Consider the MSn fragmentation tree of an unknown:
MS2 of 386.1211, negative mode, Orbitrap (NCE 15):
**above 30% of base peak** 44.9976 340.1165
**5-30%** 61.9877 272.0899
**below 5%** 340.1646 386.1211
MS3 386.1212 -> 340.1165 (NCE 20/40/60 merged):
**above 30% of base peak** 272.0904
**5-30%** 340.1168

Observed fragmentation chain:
C18H19F3NO5- -(CH2O2)-> C17H17F3NO3-
ADDUCT	[M+HCOO]-
FORMULA	C17H18F3NO3
SMILES	CC(O)(CNC(=O)CCc1ccc(C(F)(F)F)cc1)c1ccco1
